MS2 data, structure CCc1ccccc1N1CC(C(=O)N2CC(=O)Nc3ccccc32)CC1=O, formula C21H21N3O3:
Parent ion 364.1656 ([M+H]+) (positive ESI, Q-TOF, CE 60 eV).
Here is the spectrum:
91.055:40[C7H7+] 104.050:22[C7H6N+] 106.066:29[C7H8N+] 118.066:284[C8H8N+] 119.073:999[C8H9N+] 134.097:261[C9H12N+]
